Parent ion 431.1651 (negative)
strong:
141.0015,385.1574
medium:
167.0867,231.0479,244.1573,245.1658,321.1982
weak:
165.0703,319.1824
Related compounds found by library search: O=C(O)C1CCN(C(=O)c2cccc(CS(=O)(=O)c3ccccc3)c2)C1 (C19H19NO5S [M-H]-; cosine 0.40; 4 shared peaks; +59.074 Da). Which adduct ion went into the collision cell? [M+HCOO]-. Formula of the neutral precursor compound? C21H26N2O3S. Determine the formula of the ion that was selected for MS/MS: C22H27N2O5S-. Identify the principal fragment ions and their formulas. 385.1574 C21H25N2O3S-, 245.1658 C15H21N2O-, 231.0479 C13H11O2S-, 141.0015 C6H5O2S-. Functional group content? amide, sulfone, primary amine, benzene ring. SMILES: NCC1CCC(NC(=O)c2cccc(CS(=O)(=O)c3ccccc3)c2)CC1. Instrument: Bruker timsTOF Pro 2. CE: 40 eV. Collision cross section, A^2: 201.2.
